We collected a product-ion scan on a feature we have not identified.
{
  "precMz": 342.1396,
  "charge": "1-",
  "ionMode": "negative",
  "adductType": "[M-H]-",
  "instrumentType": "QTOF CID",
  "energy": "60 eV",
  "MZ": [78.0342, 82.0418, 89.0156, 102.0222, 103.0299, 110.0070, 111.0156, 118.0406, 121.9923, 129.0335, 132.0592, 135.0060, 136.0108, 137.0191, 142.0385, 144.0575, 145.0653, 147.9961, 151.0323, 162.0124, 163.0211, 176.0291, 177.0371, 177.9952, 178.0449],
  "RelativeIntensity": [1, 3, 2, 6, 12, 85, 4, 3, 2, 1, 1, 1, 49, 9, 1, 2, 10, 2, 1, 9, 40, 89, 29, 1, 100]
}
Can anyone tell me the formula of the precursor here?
C17H20N5OS-
Q: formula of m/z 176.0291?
C8H6N3S-
What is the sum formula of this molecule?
C17H21N5OS
Total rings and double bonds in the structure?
10
Suggested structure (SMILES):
CCCn1ccc(CNC(=O)c2sc3nc(C)nc(N)c3c2C)c1
